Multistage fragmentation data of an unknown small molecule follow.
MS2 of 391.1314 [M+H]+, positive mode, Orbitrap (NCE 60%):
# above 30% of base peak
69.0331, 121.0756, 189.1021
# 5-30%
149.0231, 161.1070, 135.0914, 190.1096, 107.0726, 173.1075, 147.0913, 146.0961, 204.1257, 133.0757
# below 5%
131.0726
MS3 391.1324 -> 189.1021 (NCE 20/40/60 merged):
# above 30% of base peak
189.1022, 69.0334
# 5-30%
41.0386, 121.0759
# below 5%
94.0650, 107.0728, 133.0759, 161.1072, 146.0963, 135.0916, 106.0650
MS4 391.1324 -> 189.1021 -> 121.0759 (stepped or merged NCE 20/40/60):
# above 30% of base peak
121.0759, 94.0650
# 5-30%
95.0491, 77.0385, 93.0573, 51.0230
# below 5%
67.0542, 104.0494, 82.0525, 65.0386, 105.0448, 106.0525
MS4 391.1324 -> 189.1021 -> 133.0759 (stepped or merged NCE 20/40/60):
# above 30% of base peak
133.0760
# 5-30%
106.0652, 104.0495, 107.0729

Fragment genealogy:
C19H23N2O5S+ -(C8H10O4S)-> C11H13N2O+ -(C4H4O)-> C7H9N2+
C19H23N2O5S+ -(C8H10O4S)-> C11H13N2O+ -(C3H4O)-> C8H9N2+
1. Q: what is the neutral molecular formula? C19H22N2O5S
2. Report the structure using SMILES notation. COc1ccc(S(=O)(=O)Nc2ccc(N3CCCC3=O)c(C)c2)cc1OC
